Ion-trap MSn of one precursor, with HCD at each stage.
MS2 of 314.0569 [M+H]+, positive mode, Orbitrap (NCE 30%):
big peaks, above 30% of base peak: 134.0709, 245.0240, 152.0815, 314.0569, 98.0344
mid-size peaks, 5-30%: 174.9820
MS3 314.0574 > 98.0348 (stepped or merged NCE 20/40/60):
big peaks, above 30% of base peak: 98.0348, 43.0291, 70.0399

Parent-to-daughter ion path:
C12H14Cl2N5O+ -(C9H10Cl2N2)-> C3H4N3O+
- Based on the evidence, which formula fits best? C12H13Cl2N5O
- Translate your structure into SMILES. Clc1cnc(NCC2CCC(c3ncn[nH]3)O2)c(Cl)c1
